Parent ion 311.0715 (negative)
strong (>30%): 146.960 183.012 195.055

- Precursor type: [M-H]-
- Give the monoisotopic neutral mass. 312.0793
- Formulas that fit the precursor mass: C14H12N6OS (-1.8 ppm), C8H11F3N6O4 (-2.0 ppm), C18H13FO4 (-3.2 ppm), C16H21ClS2 (+4.7 ppm); 34 CHNOPSFCl formulas within 5 ppm
- Which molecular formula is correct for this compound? C14H12N6OS
- Which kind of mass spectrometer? Orbitrap ID-X
- CE: NCE 60%
